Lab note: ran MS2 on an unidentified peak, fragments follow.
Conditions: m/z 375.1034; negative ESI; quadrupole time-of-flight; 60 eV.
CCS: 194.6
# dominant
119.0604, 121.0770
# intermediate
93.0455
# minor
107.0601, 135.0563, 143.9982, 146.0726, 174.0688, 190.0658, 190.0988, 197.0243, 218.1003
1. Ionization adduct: [M-H]-
2. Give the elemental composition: C18H18ClFN4O2
3. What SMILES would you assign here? O=C(NC1CCN(c2ccc(F)c(Cl)c2)C1=O)c1cnn2c1CCCC2
